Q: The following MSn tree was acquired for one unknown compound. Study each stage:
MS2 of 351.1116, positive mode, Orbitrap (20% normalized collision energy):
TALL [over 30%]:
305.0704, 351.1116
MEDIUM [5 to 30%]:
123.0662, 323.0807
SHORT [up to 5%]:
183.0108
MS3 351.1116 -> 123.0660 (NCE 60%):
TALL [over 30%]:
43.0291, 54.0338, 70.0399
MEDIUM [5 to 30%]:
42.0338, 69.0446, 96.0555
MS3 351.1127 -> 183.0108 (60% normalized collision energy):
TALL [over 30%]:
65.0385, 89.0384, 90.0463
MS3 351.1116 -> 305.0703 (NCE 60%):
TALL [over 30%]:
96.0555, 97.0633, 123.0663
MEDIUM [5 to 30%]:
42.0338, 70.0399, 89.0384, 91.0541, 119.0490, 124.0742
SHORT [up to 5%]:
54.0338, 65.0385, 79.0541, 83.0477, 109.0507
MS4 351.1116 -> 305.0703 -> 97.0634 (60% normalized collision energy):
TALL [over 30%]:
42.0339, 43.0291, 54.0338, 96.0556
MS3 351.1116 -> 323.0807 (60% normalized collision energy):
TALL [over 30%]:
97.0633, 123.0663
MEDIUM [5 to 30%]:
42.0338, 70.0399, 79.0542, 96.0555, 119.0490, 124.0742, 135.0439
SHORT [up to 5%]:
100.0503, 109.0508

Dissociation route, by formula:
C15H19N4O4S+ -(C10H12O4S)-> C5H7N4+
C15H19N4O4S+ -(C7H12N4O)-> C8H7O3S+
C15H19N4O4S+ -(C2H6O)-> C13H13N4O3S+ -(C9H6NO3S)-> C4H7N3+
C15H19N4O4S+ -(C2H4)-> C13H15N4O4S+
The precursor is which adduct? [M+H]+. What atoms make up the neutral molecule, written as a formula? C15H18N4O4S. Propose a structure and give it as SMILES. C(C)OC(=O)c1cc(S(=O)(=O)N2CCn3cnnc3C2)ccc1C. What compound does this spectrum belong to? ethyl 2-methyl-5-{5H,6H,7H,8H-[1,2,4]triazolo[4,3-a]pyrazine-7-sulfonyl}benzoate.
